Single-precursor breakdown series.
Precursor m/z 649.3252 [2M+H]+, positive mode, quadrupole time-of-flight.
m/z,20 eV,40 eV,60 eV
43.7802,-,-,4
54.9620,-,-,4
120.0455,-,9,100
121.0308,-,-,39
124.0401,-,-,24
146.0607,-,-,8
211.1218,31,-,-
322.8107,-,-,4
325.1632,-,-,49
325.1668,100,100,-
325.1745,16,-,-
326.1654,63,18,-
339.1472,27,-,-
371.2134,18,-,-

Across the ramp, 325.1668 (C18H21N4O2+) is the base peak at the low end and 120.0455 (C7H6NO+) at the high end.
{"fragments": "325.1668 C18H21N4O2+; 124.0401 C6H6NO2+; 120.0455 C7H6NO+", "formula": "C18H20N4O2", "smiles": "Cc1ncccc1C(=O)NCC1CC(=O)N(C)C1c1cccnc1"}
